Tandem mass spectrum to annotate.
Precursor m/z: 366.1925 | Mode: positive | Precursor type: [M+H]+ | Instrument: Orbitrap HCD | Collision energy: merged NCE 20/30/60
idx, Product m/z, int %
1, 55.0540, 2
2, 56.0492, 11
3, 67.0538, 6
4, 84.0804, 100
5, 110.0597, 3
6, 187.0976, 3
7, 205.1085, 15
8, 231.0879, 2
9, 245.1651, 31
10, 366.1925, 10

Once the [M+H]+ adduct is accounted for, M = 366.1925 - 1.0073 = 365.1852 Da.
With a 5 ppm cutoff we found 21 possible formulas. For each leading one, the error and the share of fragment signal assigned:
C20H23N5O2 +0.1 ppm, 100%
C11H25FN9O2P -0.2 ppm, 98%
C15H24ClN9 +2.5 ppm, 98%
C17H24FN5O3 -3.0 ppm, 100%
Coverage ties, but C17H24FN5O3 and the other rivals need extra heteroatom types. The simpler C20H23N5O2 is right (+0.1 ppm; RDBE 12).
Explaining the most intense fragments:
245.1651 C15H21N2O+, loss of C5H3N3O
205.1085 C10H13N4O+, loss of C10H11NO
84.0804 C5H10N+, loss of C15H14N4O2; tetrahydropyridinium (piperidine type)
67.0538 C5H7+, loss of C15H17N5O2
56.0492 C3H6N+, loss of C17H18N4O2
With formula C20H23N5O2, the structure that explains the spectrum is N#Cc1nccnc1OC1CCCN(C(=O)NCCCc2ccccc2)C1.
